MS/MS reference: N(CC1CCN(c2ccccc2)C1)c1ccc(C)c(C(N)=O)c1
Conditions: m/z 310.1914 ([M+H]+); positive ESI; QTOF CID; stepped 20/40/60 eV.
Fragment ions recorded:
strong (>30%): 120.0812 146.0967 158.0969 293.1658
medium (5-30%): 77.0392 91.0549 104.0500 106.0657 118.0656 130.0658 132.0811 143.0738 144.0811 145.0866 148.0757 160.1125 163.0870 200.1075 217.1342 310.1921
